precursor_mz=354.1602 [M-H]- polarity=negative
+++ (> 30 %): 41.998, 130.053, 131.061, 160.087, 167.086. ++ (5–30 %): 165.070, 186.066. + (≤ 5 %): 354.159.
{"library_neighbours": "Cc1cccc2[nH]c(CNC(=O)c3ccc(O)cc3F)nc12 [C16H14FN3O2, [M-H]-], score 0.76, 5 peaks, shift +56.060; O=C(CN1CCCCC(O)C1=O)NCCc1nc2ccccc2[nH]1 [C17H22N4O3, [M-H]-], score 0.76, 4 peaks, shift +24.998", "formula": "C23H21N3O", "smiles": "c12ccccc1nc(CCNC(=O)C(c1ccccc1)c1ccccc1)[nH]2", "instrument": "Orbitrap ID-X, MSn scans merged into one pseudo-MS2", "collision_energy": "stepped or merged NCE 20/30/40/60"}
